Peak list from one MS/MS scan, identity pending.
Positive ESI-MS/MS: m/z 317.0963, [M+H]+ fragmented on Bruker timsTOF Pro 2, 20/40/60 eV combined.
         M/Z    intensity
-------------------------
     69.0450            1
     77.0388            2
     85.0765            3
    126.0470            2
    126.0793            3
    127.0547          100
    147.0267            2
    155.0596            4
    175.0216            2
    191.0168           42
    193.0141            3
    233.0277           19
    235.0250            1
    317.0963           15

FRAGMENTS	191.0168 C10H7O2S+; 127.0547 C10H7+
FORMULA	C16H16N2O3S
RDBE	10
GROUPS	sulfone; benzene ring
NAME	5-[(naphthalene-2-sulfonyl)methyl]-3-(propan-2-yl)-1,2,4-oxadiazole
SMILES	CC(C)c1noc(CS(=O)(=O)c2ccc3ccccc3c2)n1
